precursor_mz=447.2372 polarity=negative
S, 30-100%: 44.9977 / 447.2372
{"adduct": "[M+HCOO]-", "neutral_mass": "402.2406", "formula": "C24H34O5", "rdbe": "8", "class": "Lipids and lipid-like molecules > Steroids and steroid derivatives > Steroid lactones", "np_class": "Terpenoids > Steroids > Bufadienolides", "name": "Telocinobufagin", "smiles": "C12(O)CCC3C(CCC4(C)C(c5ccc(=O)oc5)CCC34O)C1(C)CCC(O)C2", "main_genus": "Bufo", "instrument": "Orbitrap ID-X", "collision_energy": "NCE 15"}
